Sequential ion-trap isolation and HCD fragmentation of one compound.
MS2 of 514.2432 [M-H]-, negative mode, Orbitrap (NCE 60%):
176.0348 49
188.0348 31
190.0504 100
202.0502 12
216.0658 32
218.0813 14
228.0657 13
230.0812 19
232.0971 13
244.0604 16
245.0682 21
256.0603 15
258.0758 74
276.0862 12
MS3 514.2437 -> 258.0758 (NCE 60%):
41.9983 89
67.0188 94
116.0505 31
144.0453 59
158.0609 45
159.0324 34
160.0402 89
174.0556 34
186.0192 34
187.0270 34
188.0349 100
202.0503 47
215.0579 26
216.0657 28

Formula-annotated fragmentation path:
C28H36NO8- -(C14H24O4)-> C14H12NO4-
Identify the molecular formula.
C28H37NO8
Assigned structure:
CC(C)=CCCC(C)=CCCC1(C)Oc2c(c(O)cc3c2CN(C(CCC(=O)O)C(=O)O)C3=O)CC1O
